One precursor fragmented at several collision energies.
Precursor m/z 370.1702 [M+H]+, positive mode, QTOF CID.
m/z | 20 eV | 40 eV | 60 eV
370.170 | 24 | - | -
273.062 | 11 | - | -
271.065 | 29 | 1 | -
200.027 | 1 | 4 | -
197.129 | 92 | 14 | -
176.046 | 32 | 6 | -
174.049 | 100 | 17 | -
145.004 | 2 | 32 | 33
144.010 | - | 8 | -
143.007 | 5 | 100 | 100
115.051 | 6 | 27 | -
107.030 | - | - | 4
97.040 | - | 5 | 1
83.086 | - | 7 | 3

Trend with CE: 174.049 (C8H10ClFN+) dominant early, 143.007 (C7H5ClF+) dominant late.
FORMULA	C18H25ClFN3O2
SMILES	C1CCCC(NC(=O)CCNC(=O)N(C)Cc2c(F)cccc2Cl)C1
